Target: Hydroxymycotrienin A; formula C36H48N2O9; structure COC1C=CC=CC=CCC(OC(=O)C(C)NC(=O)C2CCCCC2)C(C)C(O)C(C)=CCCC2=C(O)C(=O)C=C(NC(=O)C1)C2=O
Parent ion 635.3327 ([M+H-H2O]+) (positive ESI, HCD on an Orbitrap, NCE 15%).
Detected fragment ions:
strong (>30%): 404.185 [C25H26NO4+] 200.128 [C10H18NO3+] 436.211 [C26H30NO5+]
weak (<5%): 386.174 [C25H24NO3+] 90.055 [C3H8NO2+] 418.201 [C26H28NO4+] 376.191 [C24H26NO3+] 635.331 [C36H47N2O8+] 182.118 [C10H16NO2+]
